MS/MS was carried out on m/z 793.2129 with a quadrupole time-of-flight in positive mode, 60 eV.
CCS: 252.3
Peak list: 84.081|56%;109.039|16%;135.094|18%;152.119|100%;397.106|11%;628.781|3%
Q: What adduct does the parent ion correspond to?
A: [2M+H]+
Q: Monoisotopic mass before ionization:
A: 396.1023
Q: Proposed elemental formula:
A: C17H21ClN4O3S
Q: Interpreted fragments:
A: 152.119 C8H14N3+, 84.081 C5H10N+
Q: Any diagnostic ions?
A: 84.081 = tetrahydropyridinium (piperidine type)
Q: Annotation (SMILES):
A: CS(=O)(=O)c1ccc(CNC(=O)N2CCCCC2c2ncc[nH]2)cc1Cl
